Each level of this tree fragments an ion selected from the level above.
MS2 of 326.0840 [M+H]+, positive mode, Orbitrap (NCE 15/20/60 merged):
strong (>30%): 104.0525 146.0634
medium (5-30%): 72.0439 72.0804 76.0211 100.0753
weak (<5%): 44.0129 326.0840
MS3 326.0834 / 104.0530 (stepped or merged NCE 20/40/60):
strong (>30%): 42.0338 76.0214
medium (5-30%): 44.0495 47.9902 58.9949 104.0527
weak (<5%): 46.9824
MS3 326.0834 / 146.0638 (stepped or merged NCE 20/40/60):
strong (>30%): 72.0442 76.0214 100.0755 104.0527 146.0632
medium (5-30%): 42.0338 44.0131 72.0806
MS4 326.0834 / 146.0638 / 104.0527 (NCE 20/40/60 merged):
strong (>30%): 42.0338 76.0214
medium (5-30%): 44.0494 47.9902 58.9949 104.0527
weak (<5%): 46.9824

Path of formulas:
C13H17ClN5OS+, minus C9H7ClN4O gives C4H10NS+
C13H17ClN5OS+, minus C7H5ClN4 gives C6H12NOS+, minus C2H2O gives C4H10NS+
What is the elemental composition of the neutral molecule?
C13H16ClN5OS
Predicted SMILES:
c1(-n2nnnc2SCC(=O)N(CC)CC)ccc(Cl)cc1
